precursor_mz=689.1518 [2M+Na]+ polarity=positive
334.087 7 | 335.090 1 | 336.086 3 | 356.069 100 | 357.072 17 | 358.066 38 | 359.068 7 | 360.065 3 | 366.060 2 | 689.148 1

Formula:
C14H20ClNO4S
Instrument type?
Bruker timsTOF Pro 2
Energy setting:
20 eV
CCS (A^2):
251.2
